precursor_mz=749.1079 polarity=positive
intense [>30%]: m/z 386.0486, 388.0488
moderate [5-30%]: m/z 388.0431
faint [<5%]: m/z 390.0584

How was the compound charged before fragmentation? [2M+Na]+. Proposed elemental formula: C16H18BrN3O2. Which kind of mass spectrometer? Bruker timsTOF Pro 2. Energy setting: 20 eV. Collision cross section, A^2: 247.3.
